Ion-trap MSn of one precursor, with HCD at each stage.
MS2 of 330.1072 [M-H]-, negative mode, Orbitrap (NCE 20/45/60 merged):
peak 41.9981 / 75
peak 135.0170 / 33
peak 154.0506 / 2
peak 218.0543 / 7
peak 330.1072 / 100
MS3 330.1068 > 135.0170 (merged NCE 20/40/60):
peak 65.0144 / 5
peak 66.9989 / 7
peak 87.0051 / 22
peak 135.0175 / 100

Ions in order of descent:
C14H15F3N3O3- -(C10H13NO3)-> C4H2F3N2-
Which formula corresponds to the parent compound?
C14H16F3N3O3
Structure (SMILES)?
O=C(NCC1(C(=O)O)CCC1)c1cc(C(F)(F)F)nn1C1CC1
